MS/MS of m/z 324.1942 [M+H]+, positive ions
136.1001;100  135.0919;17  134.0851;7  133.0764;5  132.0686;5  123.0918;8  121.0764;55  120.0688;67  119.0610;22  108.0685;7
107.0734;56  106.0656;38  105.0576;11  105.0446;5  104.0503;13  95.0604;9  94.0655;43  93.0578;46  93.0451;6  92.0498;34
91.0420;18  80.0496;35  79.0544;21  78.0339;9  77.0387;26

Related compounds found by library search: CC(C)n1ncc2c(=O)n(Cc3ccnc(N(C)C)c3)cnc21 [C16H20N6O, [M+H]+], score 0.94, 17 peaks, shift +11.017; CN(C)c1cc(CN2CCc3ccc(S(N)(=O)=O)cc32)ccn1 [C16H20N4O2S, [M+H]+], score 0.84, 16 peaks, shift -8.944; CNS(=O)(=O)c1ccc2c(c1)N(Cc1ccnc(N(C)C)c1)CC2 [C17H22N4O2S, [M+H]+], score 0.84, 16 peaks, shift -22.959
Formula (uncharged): C17H21N7
Fragment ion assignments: 136.1001 C8H12N2+, 121.0764 C7H9N2+, 120.0688 C7H8N2+, 94.0655 C6H8N+, 93.0578 C6H7N+
Double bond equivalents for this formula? 11
Molecular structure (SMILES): Cc1cc(C)n(-c2cncc(NCc3ccnc(N(C)C)c3)n2)n1
MS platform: Bruker timsTOF Pro 2
Collision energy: 60 eV
CCS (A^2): 177.1
